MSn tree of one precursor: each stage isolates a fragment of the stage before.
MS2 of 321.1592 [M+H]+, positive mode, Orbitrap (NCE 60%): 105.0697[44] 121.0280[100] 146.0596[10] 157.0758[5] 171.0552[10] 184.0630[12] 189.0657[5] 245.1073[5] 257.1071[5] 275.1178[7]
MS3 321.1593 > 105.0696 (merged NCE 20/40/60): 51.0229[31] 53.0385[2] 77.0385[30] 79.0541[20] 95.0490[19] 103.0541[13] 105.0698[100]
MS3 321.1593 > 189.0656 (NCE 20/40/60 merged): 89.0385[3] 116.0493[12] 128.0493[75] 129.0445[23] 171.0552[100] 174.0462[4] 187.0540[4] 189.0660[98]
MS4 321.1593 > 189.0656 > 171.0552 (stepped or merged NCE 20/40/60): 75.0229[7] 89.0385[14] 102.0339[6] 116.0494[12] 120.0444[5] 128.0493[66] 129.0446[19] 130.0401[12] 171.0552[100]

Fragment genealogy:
C20H21N2O2+ -(C12H12N2O2)-> C8H9+
Q: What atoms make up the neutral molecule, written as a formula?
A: C20H20N2O2
Q: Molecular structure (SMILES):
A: CC(C)COc1ccc(C(=O)Nc2cccc3ncccc23)cc1
